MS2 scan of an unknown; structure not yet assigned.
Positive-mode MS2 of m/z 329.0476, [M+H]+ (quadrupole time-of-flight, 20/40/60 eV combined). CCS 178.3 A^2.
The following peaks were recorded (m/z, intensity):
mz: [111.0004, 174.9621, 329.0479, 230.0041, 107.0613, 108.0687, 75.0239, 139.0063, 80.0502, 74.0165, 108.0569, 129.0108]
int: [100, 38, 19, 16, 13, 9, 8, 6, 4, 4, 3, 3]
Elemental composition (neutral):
C12H13ClN4O3S
Molecular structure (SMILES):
O=S(=O)(c1cccc(Cl)c1)N1CC(n2cc(CO)nn2)C1
Molecule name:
{1-[1-(3-chlorobenzenesulfonyl)azetidin-3-yl]-1H-1,2,3-triazol-4-yl}methanol
